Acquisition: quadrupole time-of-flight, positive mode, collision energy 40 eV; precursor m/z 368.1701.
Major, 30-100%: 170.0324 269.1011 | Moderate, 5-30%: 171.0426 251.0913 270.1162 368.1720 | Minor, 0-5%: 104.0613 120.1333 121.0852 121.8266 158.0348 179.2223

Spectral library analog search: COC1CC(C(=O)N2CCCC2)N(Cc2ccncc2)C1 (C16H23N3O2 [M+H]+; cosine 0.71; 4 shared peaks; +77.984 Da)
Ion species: [M+Na]+
neutral_monoisotopic_mass: 345.1801
Possible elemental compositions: C17H23N5O3 (+2.3 ppm), C12H29F2N5S2 (-6.9 ppm), C12H21F2N9O (-8.2 ppm); 36 CHNOPSFCl formulas within 10 ppm
Which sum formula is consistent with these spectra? C17H23N5O3
Fragment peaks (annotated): 269.1011 C12H14N4NaO2+; 251.0913 C12H12N4NaO+; 170.0324 C7H5N3NaO+
Compound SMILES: O=C(N1CCCC1)C1(O)CCCN(Cc2cc(=O)n3nccc3[nH]2)C1
